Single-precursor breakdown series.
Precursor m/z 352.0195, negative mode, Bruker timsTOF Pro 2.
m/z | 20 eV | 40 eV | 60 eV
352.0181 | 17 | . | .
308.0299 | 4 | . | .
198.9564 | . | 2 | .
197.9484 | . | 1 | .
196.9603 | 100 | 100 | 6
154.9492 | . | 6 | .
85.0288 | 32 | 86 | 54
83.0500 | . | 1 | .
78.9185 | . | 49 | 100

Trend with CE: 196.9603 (C8H6BrO-) dominant early, 78.9185 (Br-) dominant late.
- What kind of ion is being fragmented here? [M-H]-
- Propose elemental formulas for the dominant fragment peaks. 196.9603 C8H6BrO-, 85.0288 C4H5O2-, 78.9185 Br-
- Chemical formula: C15H16BrNO4
- Putative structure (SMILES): O=C(O)C1(C(=O)N2CCOC(c3ccc(Br)cc3)C2)CC1
